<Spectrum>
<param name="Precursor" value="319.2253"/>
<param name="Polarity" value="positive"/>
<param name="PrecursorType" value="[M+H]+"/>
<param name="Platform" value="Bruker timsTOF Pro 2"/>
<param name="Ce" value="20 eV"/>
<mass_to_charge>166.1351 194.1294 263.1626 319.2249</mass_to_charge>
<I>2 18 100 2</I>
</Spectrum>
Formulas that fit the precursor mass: C13H27FN6O2 (+0.2 ppm), C16H26N6O (+3.8 ppm), C20H30O3 (-4.6 ppm); 13 CHNOPSFCl formulas within 10 ppm. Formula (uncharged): C16H26N6O. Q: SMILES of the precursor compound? CC(C(=O)Nc1cc(C(C)(C)C)nn1C(C)(C)C)n1cncn1.
